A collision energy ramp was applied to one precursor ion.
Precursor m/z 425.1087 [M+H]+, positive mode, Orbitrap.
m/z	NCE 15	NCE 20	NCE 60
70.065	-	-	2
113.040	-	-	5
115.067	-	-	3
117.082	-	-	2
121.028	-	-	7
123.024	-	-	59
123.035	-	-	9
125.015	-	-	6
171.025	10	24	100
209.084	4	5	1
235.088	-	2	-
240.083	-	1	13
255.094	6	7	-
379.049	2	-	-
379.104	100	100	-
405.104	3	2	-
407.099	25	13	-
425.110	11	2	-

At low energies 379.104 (C19H18ClF2N2O2+) dominates the spectrum; 171.025 (C8H5F2O2+) does so at high energies.
1. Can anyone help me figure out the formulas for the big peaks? 407.099 C20H18ClF2N2O3+, 379.104 C19H18ClF2N2O2+, 240.083 C12H12F2NO2+, 171.025 C8H5F2O2+, 123.024 C7H4FO+
2. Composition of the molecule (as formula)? C20H19ClF2N2O4
3. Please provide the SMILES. O=C(c1ccccc1OC(F)F)N1CCN(C(=O)C(O)c2ccccc2Cl)CC1
